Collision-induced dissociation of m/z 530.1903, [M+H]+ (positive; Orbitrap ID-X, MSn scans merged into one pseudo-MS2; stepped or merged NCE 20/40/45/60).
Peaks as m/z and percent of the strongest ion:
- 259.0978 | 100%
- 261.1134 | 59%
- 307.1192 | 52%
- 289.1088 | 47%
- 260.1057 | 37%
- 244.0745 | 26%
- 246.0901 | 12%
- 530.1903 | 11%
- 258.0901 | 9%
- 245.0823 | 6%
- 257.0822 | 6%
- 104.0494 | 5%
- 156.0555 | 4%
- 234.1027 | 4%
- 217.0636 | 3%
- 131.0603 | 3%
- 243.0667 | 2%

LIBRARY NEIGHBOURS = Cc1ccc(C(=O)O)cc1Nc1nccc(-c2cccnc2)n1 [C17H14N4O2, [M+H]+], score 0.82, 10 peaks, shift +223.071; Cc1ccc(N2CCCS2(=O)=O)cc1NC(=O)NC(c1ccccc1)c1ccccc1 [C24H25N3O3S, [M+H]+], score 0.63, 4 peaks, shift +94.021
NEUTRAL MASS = 529.1838
FORMULA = C28H22F3N7O
SMILES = Cc1cn(-c2cc(NC(=O)c3ccc(C)c(Nc4nccc(-c5cccnc5)n4)c3)cc(C(F)(F)F)c2)cn1
NAME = Nilotinib
